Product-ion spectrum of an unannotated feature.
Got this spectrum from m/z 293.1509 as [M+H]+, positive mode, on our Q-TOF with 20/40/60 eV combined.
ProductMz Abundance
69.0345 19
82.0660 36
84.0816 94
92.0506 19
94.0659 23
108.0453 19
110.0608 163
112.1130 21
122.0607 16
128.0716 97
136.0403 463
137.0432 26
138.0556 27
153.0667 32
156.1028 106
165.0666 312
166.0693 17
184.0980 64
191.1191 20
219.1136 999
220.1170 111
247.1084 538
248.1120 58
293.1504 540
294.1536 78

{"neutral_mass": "292.1423", "precursor_ion": "C15H21N2O4+", "neutral_losses": "C2H6O (ethanol) to 247.1084", "formula": "C15H20N2O4", "rdbe": "7", "smiles": "CCOC(=O)C1CCN(C(=O)c2cc(C3CC3)on2)CC1"}
